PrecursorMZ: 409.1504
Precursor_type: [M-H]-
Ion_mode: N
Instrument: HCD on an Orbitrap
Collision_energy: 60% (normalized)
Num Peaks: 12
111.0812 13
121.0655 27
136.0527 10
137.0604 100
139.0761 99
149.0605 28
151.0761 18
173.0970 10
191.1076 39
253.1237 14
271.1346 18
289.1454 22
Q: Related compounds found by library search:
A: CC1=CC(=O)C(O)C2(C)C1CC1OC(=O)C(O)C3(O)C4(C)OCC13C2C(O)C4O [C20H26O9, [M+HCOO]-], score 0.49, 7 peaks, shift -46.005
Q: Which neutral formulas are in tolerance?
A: C20H26O9 (0.0 ppm), C16H30F4O3S2 (+1.0 ppm), C10H26F3N8O2PS (-3.0 ppm), C20H28FN2O2PS (-4.0 ppm); 78 CHNOPSFCl formulas within 5 ppm
Q: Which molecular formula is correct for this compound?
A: C20H26O9
Q: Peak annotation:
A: 289.1454 C17H21O4-; 271.1346 C17H19O3-; 191.1076 C12H15O2-; 151.0761 C9H11O2-; 149.0605 C9H9O2-; 139.0761 C8H11O2-; 137.0604 C8H9O2-; 121.0655 C8H9O-
Q: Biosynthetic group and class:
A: Terpenoids / Triterpenoids / Quassinoids
Q: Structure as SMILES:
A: CC1=CC(=O)C(O)C2(C)C1CC1OC(=O)C(O)C3(O)C(C)C(O)C4(O)OCC13C42
Q: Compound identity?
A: 13,21-dihydroeurycomanone
Q: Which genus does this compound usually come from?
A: Eurycoma
